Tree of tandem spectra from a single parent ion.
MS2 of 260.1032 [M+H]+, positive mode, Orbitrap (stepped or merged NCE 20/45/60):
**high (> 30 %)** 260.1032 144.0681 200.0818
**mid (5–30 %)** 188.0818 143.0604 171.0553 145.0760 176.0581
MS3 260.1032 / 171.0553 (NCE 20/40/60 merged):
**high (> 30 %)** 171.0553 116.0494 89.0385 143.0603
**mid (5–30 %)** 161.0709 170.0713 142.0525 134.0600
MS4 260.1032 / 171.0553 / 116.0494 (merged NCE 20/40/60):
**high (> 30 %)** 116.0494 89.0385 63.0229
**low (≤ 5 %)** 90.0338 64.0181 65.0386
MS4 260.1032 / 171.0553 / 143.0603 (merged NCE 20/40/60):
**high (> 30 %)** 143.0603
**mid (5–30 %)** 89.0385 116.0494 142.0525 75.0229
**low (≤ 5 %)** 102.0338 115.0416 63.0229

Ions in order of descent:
C13H14N3O3+, minus C3H7NO2 gives C10H7N2O+, minus C2HNO gives C8H6N+
C13H14N3O3+, minus C3H7NO2 gives C10H7N2O+, minus CO gives C9H7N2+
What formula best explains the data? C13H13N3O3. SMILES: O=C(O)CCNC(=O)c1cccc(-n2ccnc2)c1.
